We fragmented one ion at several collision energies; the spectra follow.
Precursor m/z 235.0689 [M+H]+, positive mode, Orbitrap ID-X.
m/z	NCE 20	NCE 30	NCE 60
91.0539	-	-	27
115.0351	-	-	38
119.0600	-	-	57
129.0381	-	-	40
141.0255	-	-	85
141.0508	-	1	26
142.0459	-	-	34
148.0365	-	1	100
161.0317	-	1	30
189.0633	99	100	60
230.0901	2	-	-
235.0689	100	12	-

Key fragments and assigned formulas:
189.0633 C8H8F3N2+; 161.0317 C6H4F3N2+; 142.0459 C7H6F2N+; 141.0255 C6H3F2N2+; 119.0600 C7H7N2+
Molecular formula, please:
C9H9F3N2O2
Molecular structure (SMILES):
O=C(O)Cn1nc(C(F)(F)F)c2c1CCC2
